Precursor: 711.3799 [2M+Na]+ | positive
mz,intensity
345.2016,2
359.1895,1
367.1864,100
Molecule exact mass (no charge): 344.1961. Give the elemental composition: C17H24N6O2. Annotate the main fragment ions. 367.1864 C17H24N6NaO2+. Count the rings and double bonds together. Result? 9. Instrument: Bruker timsTOF Pro 2. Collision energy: 20 eV. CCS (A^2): 259.1.
